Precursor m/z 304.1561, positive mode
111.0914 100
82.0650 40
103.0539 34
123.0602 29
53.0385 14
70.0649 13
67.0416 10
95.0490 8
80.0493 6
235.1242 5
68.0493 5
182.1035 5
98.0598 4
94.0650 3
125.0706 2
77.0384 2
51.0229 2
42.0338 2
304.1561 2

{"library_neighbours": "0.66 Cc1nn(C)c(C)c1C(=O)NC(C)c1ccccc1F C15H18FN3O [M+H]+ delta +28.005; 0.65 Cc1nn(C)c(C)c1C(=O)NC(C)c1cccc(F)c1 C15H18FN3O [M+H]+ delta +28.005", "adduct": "[M+H]+", "neutral_mass": "303.1495", "candidate_formulas": "C15H26FNS2 (-0.8 ppm), C18H17N5 (+1.4 ppm), C15H18FN5O (-2.4 ppm); 11 CHNOPSFCl formulas within 5 ppm", "formula": "C15H18FN5O", "groups": "amide, benzene ring, aryl fluoride", "smiles": "CC(NC(=O)C1CCNc2c1nnn2C)c1ccc(F)cc1", "instrument": "Orbitrap ID-X, MSn scans merged into one pseudo-MS2", "collision_energy": "merged NCE 15/20/40/60"}
